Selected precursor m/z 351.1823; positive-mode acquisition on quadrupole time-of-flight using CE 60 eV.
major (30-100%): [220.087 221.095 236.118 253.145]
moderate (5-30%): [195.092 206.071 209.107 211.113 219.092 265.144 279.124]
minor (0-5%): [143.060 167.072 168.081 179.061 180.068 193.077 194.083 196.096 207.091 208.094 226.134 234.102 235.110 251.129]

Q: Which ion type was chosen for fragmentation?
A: [M+H]+
Q: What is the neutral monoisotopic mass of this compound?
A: 350.1743
Q: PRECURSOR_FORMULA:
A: C20H23N4O2+
Q: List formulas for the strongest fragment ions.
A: 279.124 C16H15N4O+; 265.144 C16H17N4+; 253.145 C15H17N4+; 251.129 C15H15N4+; 236.118 C15H14N3+; 234.102 C15H12N3+; 220.087 C14H10N3+; 219.092 C15H11N2+
Q: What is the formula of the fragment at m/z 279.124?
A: C16H15N4O+
Q: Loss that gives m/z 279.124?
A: C4H8O
Q: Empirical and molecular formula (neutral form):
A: C20H22N4O2
Q: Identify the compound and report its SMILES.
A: Cc1cccc(-n2c(C)c(C)c3c(NC(=O)C4CCOC4)ncnc32)c1
Q: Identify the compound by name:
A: N-[5,6-dimethyl-7-(3-methylphenyl)-7H-pyrrolo[2,3-d]pyrimidin-4-yl]oxolane-3-carboxamide
